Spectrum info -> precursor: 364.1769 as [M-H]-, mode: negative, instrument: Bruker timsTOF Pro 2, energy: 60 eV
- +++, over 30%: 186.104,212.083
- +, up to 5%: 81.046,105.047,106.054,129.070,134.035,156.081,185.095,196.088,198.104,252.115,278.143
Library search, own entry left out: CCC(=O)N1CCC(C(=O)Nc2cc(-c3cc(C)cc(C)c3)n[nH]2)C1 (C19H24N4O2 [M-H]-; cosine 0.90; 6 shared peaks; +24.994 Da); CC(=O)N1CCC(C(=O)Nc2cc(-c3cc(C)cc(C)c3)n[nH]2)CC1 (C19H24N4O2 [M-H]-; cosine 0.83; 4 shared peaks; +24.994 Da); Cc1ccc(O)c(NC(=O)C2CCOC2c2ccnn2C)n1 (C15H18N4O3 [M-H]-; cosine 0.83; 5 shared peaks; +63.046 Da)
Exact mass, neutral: 365.1852
Formula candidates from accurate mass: C20H23N5O2 (-2.7 ppm), C14H28ClN5O4 (+3.3 ppm), C15H31N3O3S2 (+9.6 ppm); 41 CHNOPSFCl formulas within 10 ppm
What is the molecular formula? C20H23N5O2
Which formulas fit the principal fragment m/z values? 212.083 C12H10N3O-, 186.104 C11H12N3-, 156.081 C11H10N-, 134.035 C6H4N3O-, 106.054 C6H6N2-
Structure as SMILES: Cc1cc(C)cc(-c2cc(NC(=O)C3CCOC3c3nccn3C)[nH]n2)c1
